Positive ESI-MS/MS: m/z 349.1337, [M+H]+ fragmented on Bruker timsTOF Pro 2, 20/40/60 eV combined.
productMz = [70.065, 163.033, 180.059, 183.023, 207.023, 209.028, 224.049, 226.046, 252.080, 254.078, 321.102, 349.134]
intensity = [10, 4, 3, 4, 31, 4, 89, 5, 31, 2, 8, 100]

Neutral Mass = 348.1256
Candidate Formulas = C10H26Cl2N6OS (-0.5 ppm), C18H21ClF4 (-1.1 ppm), C16H20N4O3S (+2.3 ppm), C13H24ClF3N2OS (+4.1 ppm); 86 CHNOPSFCl formulas within 10 ppm
Formula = C16H20N4O3S
Fragments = 321.102 C14H17N4O3S+; 252.080 C11H14N3O2S+; 224.049 C9H10N3O2S+; 207.023 C9H7N2O2S+; 70.065 C4H8N+
Smiles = C(C)OC(=O)c1sc2nc(C)nc(NC3CCCNC3=O)c2c1C
